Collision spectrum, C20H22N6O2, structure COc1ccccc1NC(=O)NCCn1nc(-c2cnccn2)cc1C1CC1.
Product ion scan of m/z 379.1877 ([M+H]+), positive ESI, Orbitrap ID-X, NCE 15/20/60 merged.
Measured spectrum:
large (30-100%): 256.1193 [C13H14N5O+]
medium (5-30%): 187.0980 [C10H11N4+] / 230.1402 [C12H16N5+] / 70.0286 [C3H4NO+] / 379.1874 [C20H23N6O2+] / 44.0495 [C2H6N+] / 193.0972 [C10H13N2O2+] / 213.1137 [C12H13N4+]
small (0-5%): 159.0666 [C8H7N4+] / 185.0822 [C10H9N4+]
